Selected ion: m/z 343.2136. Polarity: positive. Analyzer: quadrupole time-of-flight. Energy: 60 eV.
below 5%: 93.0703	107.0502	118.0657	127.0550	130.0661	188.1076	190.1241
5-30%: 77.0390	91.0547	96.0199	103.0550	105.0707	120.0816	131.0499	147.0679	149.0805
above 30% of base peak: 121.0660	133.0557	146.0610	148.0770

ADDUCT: [M+H]+
NEUTRAL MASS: 342.2056
PRECURSOR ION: C19H27N4O2+
FRAGMENTS: 148.0770 C9H10NO+; 146.0610 C9H8NO+; 131.0499 C9H7O+; 121.0660 C8H9O+; 96.0199 C3H2N3O+
DIAGNOSTIC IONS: 91.0547 = benzyl/tropylium; 77.0390 = phenyl
FORMULA: C19H26N4O2
RDBE: 9
GROUPS: amide; benzene ring
SMILES: CCCOc1ccc2c(c1)CCN(C(=O)c1cn(C(C)(C)C)nn1)C2
